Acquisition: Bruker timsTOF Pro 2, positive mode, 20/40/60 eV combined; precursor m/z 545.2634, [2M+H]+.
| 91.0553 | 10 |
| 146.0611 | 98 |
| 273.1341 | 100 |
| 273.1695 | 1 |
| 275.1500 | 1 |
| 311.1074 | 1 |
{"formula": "C14H16N4O2", "fragments": "273.1341 C14H17N4O2+; 146.0611 C9H8NO+; 91.0553 C7H7+", "smiles": "CCCc1nnc(NCc2ccc(OC)c(C#N)c2)o1"}
